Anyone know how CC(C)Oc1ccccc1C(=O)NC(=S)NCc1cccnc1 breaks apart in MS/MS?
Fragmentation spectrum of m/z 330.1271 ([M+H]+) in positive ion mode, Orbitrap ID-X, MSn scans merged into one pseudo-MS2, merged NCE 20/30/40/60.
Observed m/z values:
330.127 ... 41 <C17H20N3O2S+>,
180.102 ... 8 <C10H14NO2+>,
163.075 ... 20 <C10H11O2+>,
151.032 ... 100 <C7H7N2S+>,
138.055 ... 32 <C7H8NO2+>,
121.028 ... 24 <C7H5O2+>,
93.057 ... 93 <C6H7N+>,
92.049 ... 6 <C6H6N+>,
67.042 ... 4,
66.046 ... 4 <C5H6+>,
65.038 ... 9 <C5H5+>,
43.018 ... 2 <C2H3O+>
